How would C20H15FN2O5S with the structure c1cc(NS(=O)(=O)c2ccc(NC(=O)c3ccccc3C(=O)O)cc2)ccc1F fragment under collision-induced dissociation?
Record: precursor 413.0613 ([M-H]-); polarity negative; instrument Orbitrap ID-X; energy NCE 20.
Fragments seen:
big peaks (above 30% of base peak): m/z 265.044
mid-size peaks (5-30%): m/z 172.994,369.070
small peaks (below 5%): m/z 413.060
